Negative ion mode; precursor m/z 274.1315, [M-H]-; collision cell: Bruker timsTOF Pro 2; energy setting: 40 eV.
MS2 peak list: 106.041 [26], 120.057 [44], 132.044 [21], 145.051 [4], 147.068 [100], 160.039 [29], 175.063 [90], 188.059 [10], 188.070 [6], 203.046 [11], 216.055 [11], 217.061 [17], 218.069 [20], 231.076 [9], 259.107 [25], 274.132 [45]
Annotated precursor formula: C13H16N5O2-
Product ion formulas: 259.107 C12H13N5O2-, 218.069 C9H8N5O2-, 217.061 C9H7N5O2-
Identify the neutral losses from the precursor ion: CH3 (a methyl radical) to 259.107, C4H8 (butene) to 218.069
What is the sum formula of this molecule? C13H17N5O2
Calc. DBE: 8
What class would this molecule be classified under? Organoheterocyclic compounds / Imidazopyrimidines
Give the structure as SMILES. Cc1cn2c(nc3c2c(=O)n(CC(C)C)c(=O)n3C)[nH]1
